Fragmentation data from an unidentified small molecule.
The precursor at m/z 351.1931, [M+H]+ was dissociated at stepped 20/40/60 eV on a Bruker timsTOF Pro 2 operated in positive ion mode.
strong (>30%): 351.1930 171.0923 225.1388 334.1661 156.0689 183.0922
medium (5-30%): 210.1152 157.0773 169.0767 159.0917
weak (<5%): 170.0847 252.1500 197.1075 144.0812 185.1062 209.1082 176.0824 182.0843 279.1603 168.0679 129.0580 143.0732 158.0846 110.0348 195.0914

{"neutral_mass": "350.1855", "precursor_ion": "C19H23N6O+", "formula": "C19H22N6O", "smiles": "Cc1ccc2nccc(N3CCC(n4cnc(C(N)=O)c4N)CC3)c2c1"}
